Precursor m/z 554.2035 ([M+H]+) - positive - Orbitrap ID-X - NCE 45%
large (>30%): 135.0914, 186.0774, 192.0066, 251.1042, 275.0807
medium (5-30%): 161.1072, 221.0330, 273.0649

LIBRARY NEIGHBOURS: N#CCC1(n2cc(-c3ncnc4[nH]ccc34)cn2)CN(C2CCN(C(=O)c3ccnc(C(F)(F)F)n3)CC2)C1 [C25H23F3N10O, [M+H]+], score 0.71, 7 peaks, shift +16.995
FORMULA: C26H23F4N9O
SMILES: N#CCC1(n2cc(-c3ncnc4[nH]ccc34)cn2)CN(C2CCN(C(=O)c3ccnc(C(F)(F)F)c3F)CC2)C1
NAME: Itacitinib
